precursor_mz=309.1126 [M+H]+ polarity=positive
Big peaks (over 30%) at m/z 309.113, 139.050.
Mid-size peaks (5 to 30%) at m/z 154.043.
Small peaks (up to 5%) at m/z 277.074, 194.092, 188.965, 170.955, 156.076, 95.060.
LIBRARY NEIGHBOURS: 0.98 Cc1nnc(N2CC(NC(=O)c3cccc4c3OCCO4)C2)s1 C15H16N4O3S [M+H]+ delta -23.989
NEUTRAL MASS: 308.1055
FORMULA: C12H16N6O2S
FRAGMENTS: 194.092 C9H12N3O2+; 154.043 C6H8N3S+; 139.050 C6H7N2O2+
GROUPS: amide, methoxy, pyrazole
SMILES: O=C(NC1CN(c2nnc(C)s2)C1)c1cn(C)nc1OC
INSTRUMENT: Orbitrap ID-X
COLLISION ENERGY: NCE 20
